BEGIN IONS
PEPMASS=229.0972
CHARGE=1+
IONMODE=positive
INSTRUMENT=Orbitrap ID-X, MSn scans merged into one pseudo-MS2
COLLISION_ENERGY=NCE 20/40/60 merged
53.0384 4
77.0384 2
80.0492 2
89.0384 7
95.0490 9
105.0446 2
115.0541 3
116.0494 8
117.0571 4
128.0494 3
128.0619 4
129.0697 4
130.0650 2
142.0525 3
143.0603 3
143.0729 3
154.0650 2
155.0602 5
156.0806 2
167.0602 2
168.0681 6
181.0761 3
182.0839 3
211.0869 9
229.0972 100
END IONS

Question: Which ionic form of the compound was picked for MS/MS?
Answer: [M+H]+
Question: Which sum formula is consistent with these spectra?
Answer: C13H12N2O2
Question: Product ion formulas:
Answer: 211.0869 C13H11N2O+; 181.0761 C12H9N2+; 168.0681 C11H8N2+; 155.0602 C10H7N2+; 143.0603 C9H7N2+
Question: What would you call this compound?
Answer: 3-cyclopropyl-1-phenyl-1H-pyrazole-5-carboxylic acid
Question: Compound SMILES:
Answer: O=C(O)c1cc(C2CC2)nn1-c1ccccc1
